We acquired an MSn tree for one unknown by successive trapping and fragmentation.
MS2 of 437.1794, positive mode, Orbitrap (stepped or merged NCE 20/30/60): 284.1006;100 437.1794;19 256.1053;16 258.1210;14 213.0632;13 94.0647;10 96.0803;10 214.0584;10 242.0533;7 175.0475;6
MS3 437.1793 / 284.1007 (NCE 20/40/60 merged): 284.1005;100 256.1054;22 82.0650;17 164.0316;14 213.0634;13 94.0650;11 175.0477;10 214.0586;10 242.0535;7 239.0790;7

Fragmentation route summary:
C21H24F3N4O3+, minus C8H11NO2 gives C13H13F3N3O+
{"adduct": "[M+H]+", "formula": "C21H23F3N4O3", "name": "N-(2,3-dimethoxyphenyl)-5-[5-(trifluoromethyl)pyridin-2-yl]-octahydropyrrolo[3,4-b]pyrrole-1-carboxamide", "smiles": "FC(F)(F)c1ccc(N2CC3CCN(C(=O)Nc4cccc(OC)c4OC)C3C2)nc1"}
